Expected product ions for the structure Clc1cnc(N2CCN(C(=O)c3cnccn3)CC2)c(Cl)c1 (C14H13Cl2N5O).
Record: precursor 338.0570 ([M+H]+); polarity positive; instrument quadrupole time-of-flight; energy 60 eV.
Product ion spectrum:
1) 79.029:100
2) 153.022:27
3) 188.999:26
4) 145.956:22
5) 106.040:21
6) 162.983:13
